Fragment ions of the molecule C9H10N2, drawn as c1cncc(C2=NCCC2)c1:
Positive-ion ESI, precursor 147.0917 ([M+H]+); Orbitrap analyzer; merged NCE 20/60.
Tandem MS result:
44.049 | 3
78.033 | 7 C5H4N+
91.054 | 2
103.054 | 2
104.049 | 14 C7H6N+
105.044 | 18 C6H5N2+
118.065 | 3 C8H8N+
120.080 | 3
130.065 | 4 C9H8N+
145.076 | 5
147.091 | 100 C9H11N2+
